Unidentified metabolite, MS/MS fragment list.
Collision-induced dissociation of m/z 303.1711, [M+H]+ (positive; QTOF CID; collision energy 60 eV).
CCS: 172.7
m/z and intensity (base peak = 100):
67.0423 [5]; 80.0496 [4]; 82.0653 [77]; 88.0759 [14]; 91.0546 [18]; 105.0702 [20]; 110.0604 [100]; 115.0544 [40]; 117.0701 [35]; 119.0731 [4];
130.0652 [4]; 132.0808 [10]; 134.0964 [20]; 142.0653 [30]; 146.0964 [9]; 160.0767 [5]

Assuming [M+H]+, subtracting the adduct gives 303.1711 - 1.0073 = 302.1638 Da for the neutral.
Only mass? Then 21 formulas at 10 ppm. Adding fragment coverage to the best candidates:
C10H22N8OS +0.3 ppm, 80%
C17H22N2O3 +2.6 ppm, 100%
C10H19FN8O2 +7.7 ppm, 82%
The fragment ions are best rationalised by C17H22N2O3 (delta +2.6 ppm, RDBE 8).
What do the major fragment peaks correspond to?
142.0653 C10H8N+, loss of C7H15NO3
134.0964 C9H12N+, loss of C8H11NO3
117.0701 C9H9+, loss of C8H14N2O3
115.0544 C9H7+, loss of C8H16N2O3
110.0604 C6H8NO+, loss of C11H15NO2
105.0702 C8H9+, loss of C9H14N2O3
91.0546 C7H7+, loss of C10H16N2O3; benzyl/tropylium
88.0759 C4H10NO+, loss of C13H13NO2
82.0653 C5H8N+, loss of C12H15NO3
Bond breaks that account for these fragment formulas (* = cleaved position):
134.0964 *N1CCc2ccccc2C1
117.0701 *CCc1ccccc1C*
115.0544 *CCc1ccccc1C*
110.0604 *CCN1CC(*)CC1=O
Answer: C17H22N2O3, COCCN1CC(C(=O)N2CCc3ccccc3C2)CC1=O
